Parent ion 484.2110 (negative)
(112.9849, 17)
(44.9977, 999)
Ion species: [M+HCOO]-
Neutral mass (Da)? 439.2132
Which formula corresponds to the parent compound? C22H26FN7O2
Identify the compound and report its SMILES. COc1ccc(CCNC(=O)N2CCN(Cc3nnnn3-c3cccc(F)c3)CC2)cc1
Instrument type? Orbitrap ID-X
Which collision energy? NCE 15
